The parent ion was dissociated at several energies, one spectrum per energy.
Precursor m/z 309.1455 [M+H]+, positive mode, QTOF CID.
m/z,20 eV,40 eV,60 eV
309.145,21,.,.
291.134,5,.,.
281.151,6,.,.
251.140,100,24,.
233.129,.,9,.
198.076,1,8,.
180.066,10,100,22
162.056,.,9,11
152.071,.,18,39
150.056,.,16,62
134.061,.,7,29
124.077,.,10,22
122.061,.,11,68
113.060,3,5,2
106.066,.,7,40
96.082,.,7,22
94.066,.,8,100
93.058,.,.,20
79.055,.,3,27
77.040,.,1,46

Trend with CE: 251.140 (C13H19N2O3+) dominant early, 94.066 (C6H8N+) dominant late.
1. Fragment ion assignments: 251.140 C13H19N2O3+; 180.066 C9H10NO3+; 162.056 C9H8NO2+; 152.071 C8H10NO2+; 150.056 C8H8NO2+; 134.061 C8H8NO+; 124.077 C7H10NO+; 122.061 C7H8NO+
2. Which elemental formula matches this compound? C15H20N2O5
3. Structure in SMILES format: C1CC(c2nc(C(=O)NC3C(=O)OCC3(C)C)co2)CCO1
